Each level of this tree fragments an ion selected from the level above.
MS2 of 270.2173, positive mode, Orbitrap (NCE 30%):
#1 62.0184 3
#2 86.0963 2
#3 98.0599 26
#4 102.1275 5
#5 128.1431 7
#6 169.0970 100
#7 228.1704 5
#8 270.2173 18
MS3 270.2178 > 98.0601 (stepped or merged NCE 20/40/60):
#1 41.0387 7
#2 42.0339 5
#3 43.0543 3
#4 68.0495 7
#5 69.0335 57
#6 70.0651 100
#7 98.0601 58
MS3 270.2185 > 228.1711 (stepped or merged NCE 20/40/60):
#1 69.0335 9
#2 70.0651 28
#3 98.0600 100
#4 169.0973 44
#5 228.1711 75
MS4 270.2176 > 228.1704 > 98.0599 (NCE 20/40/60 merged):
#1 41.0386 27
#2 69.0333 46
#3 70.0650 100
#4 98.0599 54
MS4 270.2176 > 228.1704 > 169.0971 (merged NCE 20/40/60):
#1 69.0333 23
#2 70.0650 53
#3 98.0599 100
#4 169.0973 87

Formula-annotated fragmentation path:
C14H28N3O2+ -(C9H20N2O)-> C5H8NO+
C14H28N3O2+ -(C3H6)-> C11H22N3O2+ -(C6H14N2O)-> C5H8NO+
C14H28N3O2+ -(C3H6)-> C11H22N3O2+ -(C3H9N)-> C8H13N2O2+
Identify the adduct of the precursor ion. [M+H]+. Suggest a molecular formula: C14H27N3O2. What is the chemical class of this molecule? Carboxylic acids and derivatives / Amino acids, peptides, and analogues. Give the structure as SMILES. CC(C)N(CCNC(=O)CN1CCCC1=O)C(C)C. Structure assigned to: pramiracetam.
